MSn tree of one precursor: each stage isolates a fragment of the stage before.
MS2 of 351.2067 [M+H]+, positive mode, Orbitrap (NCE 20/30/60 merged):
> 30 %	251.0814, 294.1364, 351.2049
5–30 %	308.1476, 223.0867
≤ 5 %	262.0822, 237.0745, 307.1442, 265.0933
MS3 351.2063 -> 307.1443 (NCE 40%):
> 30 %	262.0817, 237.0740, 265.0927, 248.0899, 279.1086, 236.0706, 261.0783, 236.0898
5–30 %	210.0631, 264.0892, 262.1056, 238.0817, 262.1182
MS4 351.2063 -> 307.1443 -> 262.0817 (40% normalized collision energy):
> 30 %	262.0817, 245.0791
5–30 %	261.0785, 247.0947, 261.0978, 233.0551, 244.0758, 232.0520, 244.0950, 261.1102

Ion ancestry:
C22H27N2O2+ -(C3H8)-> C19H19N2O2+
FORMULA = C22H26N2O2
CLASS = Anthraquinones
NAME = Solvent blue 35
SMILES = CCCCNc1ccc(NCCCC)c2c1C(=O)c1ccccc1C2=O
